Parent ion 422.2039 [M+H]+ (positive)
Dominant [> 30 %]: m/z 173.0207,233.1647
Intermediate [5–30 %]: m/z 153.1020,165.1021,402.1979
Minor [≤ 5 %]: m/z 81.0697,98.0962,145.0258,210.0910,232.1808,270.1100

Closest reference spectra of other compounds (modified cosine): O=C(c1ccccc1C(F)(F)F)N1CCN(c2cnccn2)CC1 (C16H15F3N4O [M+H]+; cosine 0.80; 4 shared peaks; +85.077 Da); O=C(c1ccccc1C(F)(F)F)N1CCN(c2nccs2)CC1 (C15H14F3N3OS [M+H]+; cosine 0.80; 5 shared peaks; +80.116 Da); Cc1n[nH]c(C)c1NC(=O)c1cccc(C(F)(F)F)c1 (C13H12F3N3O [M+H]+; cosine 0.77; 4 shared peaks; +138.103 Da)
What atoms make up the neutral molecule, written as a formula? C22H26F3N3O2
Best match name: 6-tert-butyl-2-({1-[2-(trifluoromethyl)benzoyl]piperidin-4-yl}methyl)-2,3-dihydropyridazin-3-one
Inferred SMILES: CC(C)(C)c1ccc(=O)n(CC2CCN(C(=O)c3ccccc3C(F)(F)F)CC2)n1
Instrument: Orbitrap ID-X
Energy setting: NCE 45
